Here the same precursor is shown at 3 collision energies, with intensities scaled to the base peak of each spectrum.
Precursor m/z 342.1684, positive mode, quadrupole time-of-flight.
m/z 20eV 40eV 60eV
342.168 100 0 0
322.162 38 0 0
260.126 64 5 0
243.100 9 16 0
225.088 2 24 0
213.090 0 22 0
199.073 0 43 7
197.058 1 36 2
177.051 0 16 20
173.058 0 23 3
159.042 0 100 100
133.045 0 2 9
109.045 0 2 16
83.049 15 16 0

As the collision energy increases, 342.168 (C18H23F3NO2+) gives way to 159.042 (C8H6F3+) as the dominant ion.
Q: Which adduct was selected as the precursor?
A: [M+H]+
Q: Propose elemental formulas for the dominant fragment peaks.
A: 322.162 C18H22F2NO2+, 260.126 C13H17F3NO+, 243.100 C13H14F3O+, 225.088 C13H12F3+, 213.090 C12H12F3+, 199.073 C11H10F3+, 197.058 C11H8F3+, 177.051 C11H7F2+
Q: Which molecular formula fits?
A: C18H22F3NO2
Q: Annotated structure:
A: O=C(NCC1(c2cccc(C(F)(F)F)c2)CCOCC1)C1CCC1
